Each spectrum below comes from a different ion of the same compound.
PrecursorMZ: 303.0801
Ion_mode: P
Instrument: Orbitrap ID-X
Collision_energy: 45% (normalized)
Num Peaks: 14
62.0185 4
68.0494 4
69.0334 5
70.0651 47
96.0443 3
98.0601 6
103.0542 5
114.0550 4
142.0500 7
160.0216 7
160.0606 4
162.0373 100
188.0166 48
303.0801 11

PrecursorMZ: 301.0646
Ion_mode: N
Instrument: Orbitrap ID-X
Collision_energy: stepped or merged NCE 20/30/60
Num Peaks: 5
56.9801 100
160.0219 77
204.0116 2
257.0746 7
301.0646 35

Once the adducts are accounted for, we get 302.0728 from 303.0801 as [M+H]+, 302.0719 from 301.0646 as [M-H]-.
FORMULA	C15H14N2O3S
FRAGMENTS	from the [M+H]+ precursor, 188.0166 C10H6NOS+, 162.0373 C9H8NS+, 160.0216 C9H6NS+, 142.0500 C6H8NO3+, 70.0651 C4H8N+
SMILES	O=C(O)C1CCN(C(=O)c2cc(-c3ccccc3)ns2)C1
